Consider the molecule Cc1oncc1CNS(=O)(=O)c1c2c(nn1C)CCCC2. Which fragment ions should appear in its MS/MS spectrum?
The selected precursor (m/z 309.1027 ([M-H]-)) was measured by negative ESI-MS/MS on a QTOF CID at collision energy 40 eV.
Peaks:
77.966:16[NO2S-] 79.981:16[H2NO2S-] 135.080:6 150.103:3 214.066:100[C8H12N3O2S-]
